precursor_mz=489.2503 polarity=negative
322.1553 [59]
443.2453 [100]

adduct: [M+HCOO]-
candidate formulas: C27H32N4O2 (-1.0 ppm), C22H35F3N4S (-3.1 ppm), C24H33FN4O3 (-3.5 ppm), C20H37N4O5P (+4.4 ppm); 51 CHNOPSFCl formulas within 5 ppm
formula: C27H32N4O2
neutral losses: CH2O2 (formic acid from the adduct) to 443.2453
groups: amide; tertiary amine; benzene ring; pyrimidine
smiles: Cc1ccc(NC(=O)Cn2c(C(C)C)nc3c(c2=O)CN(Cc2ccccc2)CC3)cc1C
instrument: Orbitrap ID-X
collision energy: 15% (normalized)
